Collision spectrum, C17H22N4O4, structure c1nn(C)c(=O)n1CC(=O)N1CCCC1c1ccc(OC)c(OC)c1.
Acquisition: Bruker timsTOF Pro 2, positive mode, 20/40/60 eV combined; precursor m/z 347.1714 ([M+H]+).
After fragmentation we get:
strong (>30%): 112.051 [C4H6N3O+] 140.046 [C5H6N3O2+] 191.107 [C12H15O2+]
medium (5-30%): 145.065 [C10H9O+] 159.081 [C11H11O+] 160.088 209.104 [C9H13N4O2+] 347.172 [C17H23N4O4+]
Ion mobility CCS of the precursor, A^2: 178.4
